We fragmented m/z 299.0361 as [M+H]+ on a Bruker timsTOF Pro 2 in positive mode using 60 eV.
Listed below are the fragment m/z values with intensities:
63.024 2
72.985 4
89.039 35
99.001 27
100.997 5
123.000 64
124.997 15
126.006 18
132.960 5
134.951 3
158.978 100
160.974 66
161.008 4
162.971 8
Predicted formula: C13H12Cl2N2O2. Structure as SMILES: c1(Cl)ccc(CN2C(=O)CN(C3CC3)C2=O)c(Cl)c1. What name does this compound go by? 1-cyclopropyl-3-[(2,4-dichlorophenyl)methyl]imidazolidine-2,4-dione.
